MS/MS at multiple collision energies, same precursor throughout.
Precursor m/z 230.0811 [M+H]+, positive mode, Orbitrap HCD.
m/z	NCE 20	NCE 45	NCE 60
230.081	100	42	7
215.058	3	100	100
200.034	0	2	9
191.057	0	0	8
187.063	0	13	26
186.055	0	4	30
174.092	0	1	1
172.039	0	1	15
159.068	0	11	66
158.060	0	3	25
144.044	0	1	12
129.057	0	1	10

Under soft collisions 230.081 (C13H12NO3+) leads; under hard collisions 215.058 (C12H9NO3+) leads.
1. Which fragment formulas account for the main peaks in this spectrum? 215.058 C12H9NO3+; 187.063 C11H9NO2+; 186.055 C11H8NO2+; 172.039 C10H6NO2+; 158.060 C10H8NO+
2. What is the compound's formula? C13H11NO3
3. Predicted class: Organoheterocyclic compounds / Quinolines and derivatives
4. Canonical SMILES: O(C)c1ccc2c(OC)c3ccoc3nc2c1
5. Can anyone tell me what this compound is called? Evolitrine
